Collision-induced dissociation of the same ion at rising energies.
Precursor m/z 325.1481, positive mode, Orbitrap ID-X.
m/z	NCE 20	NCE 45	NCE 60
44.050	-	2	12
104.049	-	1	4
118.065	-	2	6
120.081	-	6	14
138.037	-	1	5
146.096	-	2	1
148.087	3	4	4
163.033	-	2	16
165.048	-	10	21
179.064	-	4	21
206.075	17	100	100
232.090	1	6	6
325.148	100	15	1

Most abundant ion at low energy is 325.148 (C18H21N4S+); at high energy it is 206.075 (C10H12N3S+).
Ionization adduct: [M+H]+. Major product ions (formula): 206.075 C10H12N3S+; 165.048 C8H9N2S+; 163.033 C8H7N2S+; 120.081 C8H10N+; 44.050 C2H6N+. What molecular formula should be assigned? C18H20N4S. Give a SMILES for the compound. Cc1sc2ncnc(N3CCN(c4ccccc4)CC3)c2c1C.
